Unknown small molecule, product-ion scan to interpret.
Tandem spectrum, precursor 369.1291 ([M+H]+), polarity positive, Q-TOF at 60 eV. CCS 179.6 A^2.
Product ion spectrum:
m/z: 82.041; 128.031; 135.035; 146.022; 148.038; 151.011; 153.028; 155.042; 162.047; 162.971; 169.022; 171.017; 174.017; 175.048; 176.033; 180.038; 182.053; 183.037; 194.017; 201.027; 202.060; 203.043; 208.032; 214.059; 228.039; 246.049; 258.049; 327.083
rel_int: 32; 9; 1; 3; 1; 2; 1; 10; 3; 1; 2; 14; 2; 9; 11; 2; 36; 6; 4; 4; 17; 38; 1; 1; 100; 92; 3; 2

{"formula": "C15H15F3N6O2", "smiles": "CC(C)n1ncnc1Cn1c(=O)c2ccc(C(F)(F)F)nc2n(C)c1=O"}
